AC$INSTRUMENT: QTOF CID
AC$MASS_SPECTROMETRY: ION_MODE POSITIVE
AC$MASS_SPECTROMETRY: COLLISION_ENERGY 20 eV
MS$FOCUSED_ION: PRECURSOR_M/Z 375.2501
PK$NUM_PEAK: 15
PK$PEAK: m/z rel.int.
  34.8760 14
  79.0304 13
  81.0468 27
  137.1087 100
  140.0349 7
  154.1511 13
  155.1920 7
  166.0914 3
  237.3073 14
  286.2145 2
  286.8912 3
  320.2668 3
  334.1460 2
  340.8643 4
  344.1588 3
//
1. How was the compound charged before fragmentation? [M+H]+
2. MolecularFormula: C19H30N6O2
3. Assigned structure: C(=O)(NCc1c(C)noc1C)N1CCN(Cc2cnn(C(C)(C)C)c2)CC1
